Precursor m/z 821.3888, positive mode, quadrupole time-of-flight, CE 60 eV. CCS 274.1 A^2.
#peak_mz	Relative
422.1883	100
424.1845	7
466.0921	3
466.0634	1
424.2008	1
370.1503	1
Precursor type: [2M+Na]+
Neutral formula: C22H29N3O2S
What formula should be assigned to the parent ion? C44H58N6NaO4S2+
